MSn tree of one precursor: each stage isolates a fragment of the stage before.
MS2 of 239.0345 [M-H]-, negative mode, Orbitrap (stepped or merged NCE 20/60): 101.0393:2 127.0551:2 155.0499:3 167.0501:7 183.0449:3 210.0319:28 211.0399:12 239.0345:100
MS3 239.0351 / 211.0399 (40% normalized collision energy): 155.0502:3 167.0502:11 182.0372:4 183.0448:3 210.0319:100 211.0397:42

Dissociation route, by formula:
C14H7O4-, minus CO gives C13H7O3-
{"formula": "C14H8O4", "smiles": "O=C1c2ccccc2C(=O)c2c1ccc(O)c2O", "name": "Alizarin"}
